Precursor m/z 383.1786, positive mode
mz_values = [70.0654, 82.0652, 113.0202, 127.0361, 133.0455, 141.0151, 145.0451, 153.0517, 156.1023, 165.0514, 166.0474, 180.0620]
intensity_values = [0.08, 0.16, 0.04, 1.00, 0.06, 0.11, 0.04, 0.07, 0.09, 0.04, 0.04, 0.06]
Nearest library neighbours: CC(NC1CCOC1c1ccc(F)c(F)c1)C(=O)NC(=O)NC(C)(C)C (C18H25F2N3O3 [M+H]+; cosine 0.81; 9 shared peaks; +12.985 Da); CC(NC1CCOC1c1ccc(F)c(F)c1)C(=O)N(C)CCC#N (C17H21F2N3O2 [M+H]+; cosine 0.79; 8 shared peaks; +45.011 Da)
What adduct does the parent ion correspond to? [M+H]+
Possible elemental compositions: C19H24F2N2O4 (+2.4 ppm), C9H25F3N8O3S (-2.4 ppm), C19H24F6O (-4.7 ppm), C10H26N10O2S2 (+8.3 ppm); 88 CHNOPSFCl formulas within 10 ppm
Identify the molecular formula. C19H24F2N2O4
Which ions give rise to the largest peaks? 156.1023 C8H14NO2+; 141.0151 C7H3F2O+; 127.0361 C7H5F2+; 82.0652 C5H8N+; 70.0654 C4H8N+
Unsaturation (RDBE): 8
Structure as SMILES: COC(=O)CCN1CCCC(NC2CCOC2c2ccc(F)c(F)c2)C1=O
Instrument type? Bruker timsTOF Pro 2
Collision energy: 60 eV
Collision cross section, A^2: 185.3
